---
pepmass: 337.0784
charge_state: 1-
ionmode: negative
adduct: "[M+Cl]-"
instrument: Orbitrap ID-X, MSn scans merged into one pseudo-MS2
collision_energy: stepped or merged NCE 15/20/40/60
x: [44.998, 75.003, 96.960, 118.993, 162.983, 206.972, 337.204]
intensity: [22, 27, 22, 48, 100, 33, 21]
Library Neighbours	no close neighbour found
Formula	C16H18N2O2S
Smiles	O=C(Nc1cccc(OCc2cscn2)c1)C1CCCC1
